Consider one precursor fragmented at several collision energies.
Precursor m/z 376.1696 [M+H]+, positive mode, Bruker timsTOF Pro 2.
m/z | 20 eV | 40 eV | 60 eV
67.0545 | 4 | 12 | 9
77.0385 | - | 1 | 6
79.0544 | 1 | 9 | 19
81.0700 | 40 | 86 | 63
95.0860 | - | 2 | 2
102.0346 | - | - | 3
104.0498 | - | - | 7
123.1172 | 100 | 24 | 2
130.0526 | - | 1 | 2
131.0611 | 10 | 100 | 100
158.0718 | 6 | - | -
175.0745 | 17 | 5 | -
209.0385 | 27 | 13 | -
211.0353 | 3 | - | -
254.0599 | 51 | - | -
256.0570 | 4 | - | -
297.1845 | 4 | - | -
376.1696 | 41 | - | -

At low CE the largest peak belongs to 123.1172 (C9H15+); by high CE, 131.0611 (C8H7N2+) is largest.
{"fragments": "131.0611 C8H7N2+; 123.1172 C9H15+; 81.0700 C6H9+; 79.0544 C6H7+; 67.0545 C5H7+", "formula": "C19H25N3O3S", "smiles": "CC(NC(=O)CN(c1cccc(C#N)c1)S(C)(=O)=O)C1CC2CCC1C2"}
